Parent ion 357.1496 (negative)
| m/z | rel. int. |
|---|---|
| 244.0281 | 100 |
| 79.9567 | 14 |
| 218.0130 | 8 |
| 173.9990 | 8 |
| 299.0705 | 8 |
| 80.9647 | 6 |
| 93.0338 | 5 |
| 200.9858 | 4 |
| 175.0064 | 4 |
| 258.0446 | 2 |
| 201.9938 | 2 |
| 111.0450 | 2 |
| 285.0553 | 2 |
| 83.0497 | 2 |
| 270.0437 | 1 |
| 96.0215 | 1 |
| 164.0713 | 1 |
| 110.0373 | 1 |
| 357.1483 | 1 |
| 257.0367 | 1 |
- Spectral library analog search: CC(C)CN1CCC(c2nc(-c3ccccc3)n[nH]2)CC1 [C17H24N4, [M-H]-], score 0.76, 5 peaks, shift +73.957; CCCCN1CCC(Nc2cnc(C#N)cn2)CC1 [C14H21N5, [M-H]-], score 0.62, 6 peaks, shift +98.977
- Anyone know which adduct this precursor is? [M-H]-
- Neutral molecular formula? C16H26N2O5S
- Output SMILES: c1(C)oc(C)c(S(=O)(=O)NC2CCN(CCCC)CC2)c1C(=O)O
- Which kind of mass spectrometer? Bruker timsTOF Pro 2
- CE: 60 eV
- Collision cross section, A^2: 188.8
